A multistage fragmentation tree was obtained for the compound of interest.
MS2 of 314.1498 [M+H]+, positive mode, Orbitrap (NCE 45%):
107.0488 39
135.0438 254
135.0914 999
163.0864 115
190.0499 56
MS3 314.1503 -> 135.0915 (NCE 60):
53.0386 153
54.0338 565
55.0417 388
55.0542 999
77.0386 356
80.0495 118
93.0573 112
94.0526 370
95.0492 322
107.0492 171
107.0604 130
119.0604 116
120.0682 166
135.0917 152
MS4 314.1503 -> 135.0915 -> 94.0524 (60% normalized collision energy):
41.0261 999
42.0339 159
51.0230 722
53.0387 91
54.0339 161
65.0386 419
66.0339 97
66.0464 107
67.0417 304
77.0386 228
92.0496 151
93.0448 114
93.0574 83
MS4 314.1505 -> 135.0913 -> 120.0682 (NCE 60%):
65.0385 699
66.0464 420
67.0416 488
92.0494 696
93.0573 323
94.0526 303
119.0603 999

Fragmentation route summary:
C17H20N3O3+ -(C9H9NO3)-> C8H11N2+ -(C3H5)-> C5H6N2+
C17H20N3O3+ -(C9H9NO3)-> C8H11N2+ -(CH3)-> C7H8N2+
Formula	C17H19N3O3
Smiles	O=C(Cc1cn2c(n1)CCCC2)NCc1ccc(C(=O)O)cc1
